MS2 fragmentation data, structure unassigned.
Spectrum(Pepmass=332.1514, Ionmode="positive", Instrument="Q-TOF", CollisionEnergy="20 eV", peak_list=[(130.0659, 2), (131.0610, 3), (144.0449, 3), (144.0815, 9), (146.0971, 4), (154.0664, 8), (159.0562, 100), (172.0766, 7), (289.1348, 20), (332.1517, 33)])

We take [M+H]+, so the intact neutral weighs 332.1514 - 1.0073 = 331.1441 Da.
At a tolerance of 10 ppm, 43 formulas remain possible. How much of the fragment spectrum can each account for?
C16H18FN5O2 -1.0 ppm, 100%
C8H20ClF2N9O -1.9 ppm, 96%
C19H17N5O +2.5 ppm, 100%
C17H22N3O2P -2.5 ppm, 100%
C18H22ClN3O -3.1 ppm, 100%
Candidate C19H17N5O preferred (+2.5 ppm, RDBE 14); candidates such as C16H18FN5O2 achieve the same coverage only with more heteroatom kinds.
Main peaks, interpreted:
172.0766 C11H10NO+, loss of C8H8N4
154.0664 C11H8N+, loss of C8H10N4O
146.0971 C10H12N+, loss of C9H6N4O
144.0815 C10H10N+, loss of C9H8N4O
Proposed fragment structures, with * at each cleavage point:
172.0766 *C(=O)N1CC2(CC2)c2ccccc21
146.0971 *N1CC2(CC2)c2ccccc21
144.0815 *N1CC2(CC2)c2ccccc21
All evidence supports C19H17N5O with the connectivity Cc1nnnn1-c1ccc(C(=O)N2CC3(CC3)c3ccccc32)cc1.
